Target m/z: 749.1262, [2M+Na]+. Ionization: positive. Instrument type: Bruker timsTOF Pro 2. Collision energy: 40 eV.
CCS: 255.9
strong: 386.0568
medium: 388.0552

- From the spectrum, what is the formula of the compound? C18H15ClFNO4
